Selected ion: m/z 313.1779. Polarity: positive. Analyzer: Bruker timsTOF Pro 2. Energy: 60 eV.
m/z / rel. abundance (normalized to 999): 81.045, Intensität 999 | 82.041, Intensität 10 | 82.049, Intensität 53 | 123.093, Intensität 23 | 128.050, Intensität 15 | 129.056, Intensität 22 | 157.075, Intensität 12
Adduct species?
[M+H]+
What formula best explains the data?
C16H20N6O
Number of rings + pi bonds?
10
Identify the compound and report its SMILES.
CC(C)n1cc(CNc2ccc(-n3cc(CO)nn3)cc2)cn1
